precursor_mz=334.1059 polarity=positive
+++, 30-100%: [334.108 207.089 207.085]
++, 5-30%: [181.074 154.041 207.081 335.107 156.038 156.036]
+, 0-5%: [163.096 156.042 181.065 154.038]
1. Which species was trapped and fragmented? [M+H]+
2. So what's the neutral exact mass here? 333.0993
3. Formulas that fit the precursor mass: C14H24NO2PS2 (0.0 ppm), C15H15F4NO3 (-0.5 ppm), C15H16ClN5O2 (-1.9 ppm), C10H24NO7PS (-7.5 ppm), C10H16FN7O3S (-9.9 ppm); 72 CHNOPSFCl formulas within 10 ppm
4. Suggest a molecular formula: C15H16ClN5O2
5. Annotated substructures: aniline nitrogen; benzene ring; imidazole; pyrimidine; aryl chloride
6. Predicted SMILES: Cn1c(=O)c2c(ncn2CCNc2ccc(Cl)cc2)n(C)c1=O
7. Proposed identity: 7-{2-[(4-chlorophenyl)amino]ethyl}-1,3-dimethyl-2,3,6,7-tetrahydro-1H-purine-2,6-dione
8. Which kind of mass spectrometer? Bruker timsTOF Pro 2
9. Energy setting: 20 eV
10. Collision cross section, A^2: 177.4
